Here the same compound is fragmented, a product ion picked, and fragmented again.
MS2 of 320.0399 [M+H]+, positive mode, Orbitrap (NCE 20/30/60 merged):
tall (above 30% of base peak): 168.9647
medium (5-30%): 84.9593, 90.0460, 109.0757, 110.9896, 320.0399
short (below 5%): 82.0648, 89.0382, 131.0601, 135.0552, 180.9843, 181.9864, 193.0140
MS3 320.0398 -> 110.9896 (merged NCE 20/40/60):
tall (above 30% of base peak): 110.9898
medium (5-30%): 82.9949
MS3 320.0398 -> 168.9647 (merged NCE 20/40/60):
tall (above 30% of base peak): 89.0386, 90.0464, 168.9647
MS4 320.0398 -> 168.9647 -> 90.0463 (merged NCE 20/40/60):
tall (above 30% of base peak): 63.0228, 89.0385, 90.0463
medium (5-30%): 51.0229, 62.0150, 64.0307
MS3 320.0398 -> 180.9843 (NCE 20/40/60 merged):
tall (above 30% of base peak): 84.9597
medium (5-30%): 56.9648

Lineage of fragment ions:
C14H15BrN3O+ -(C7H9N3O)-> C7H6Br+ -(Br)-> C7H6+
1. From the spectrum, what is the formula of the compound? C14H14BrN3O
2. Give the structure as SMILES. c1cc(Br)ccc1CNC(=O)c1ncnc(C)c1C
